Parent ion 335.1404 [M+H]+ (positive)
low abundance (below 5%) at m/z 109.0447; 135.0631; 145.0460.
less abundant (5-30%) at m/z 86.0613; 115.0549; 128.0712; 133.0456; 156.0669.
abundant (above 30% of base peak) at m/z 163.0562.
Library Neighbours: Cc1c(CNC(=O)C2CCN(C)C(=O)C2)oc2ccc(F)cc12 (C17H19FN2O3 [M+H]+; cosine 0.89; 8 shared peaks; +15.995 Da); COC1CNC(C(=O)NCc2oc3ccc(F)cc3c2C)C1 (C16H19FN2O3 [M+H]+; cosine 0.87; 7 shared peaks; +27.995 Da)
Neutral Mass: 334.1329
Candidate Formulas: C17H19FN2O4 (+0.7 ppm), C10H19FN8O2S (-1.3 ppm), C15H21F3N2OS (+1.4 ppm), C16H24ClFO4 (-4.8 ppm), C11H21F3N2O6 (-6.1 ppm); 63 CHNOPSFCl formulas within 10 ppm
Formula: C17H19FN2O4
Fragments: 163.0562 C10H8FO+, 128.0712 C6H10NO2+, 86.0613 C4H8NO+
Groups: amide; alcohol; benzene ring; pyrrolidine; furan; aryl fluoride
Smiles: CC(=O)N1CC(O)CC1C(=O)NCc1oc2ccc(F)cc2c1C
Name: (2R,4R)-1-acetyl-N-[(5-fluoro-3-methyl-1-benzofuran-2-yl)methyl]-4-hydroxypyrrolidine-2-carboxamide
Instrument: Bruker timsTOF Pro 2
Collision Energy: 20/40/60 eV combined
Ccs: 179.3
